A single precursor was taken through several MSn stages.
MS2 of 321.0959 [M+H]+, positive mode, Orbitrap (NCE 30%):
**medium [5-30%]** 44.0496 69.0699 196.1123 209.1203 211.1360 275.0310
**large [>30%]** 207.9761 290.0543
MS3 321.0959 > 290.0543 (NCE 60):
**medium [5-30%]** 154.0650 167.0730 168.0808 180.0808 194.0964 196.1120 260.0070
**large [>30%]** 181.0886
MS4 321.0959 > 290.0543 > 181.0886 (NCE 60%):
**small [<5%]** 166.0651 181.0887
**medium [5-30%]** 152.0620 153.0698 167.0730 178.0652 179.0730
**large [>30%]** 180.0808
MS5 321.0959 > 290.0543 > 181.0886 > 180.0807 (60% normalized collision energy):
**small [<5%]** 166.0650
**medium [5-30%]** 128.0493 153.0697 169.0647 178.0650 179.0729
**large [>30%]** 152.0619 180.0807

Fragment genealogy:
C16H22BrN2+ -(CH5N)-> C15H17BrN+ -(C2H6Br)-> C13H11N+ -(H)-> C13H10N+
{"formula": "C16H21BrN2", "np_class": "Alkaloids; Tryptophan alkaloids", "smiles": "C=CC(C)(C)c1[nH]c2cc(Br)ccc2c1CCNC", "name": "desformylflustrabromine", "main_family": "Flustridae"}
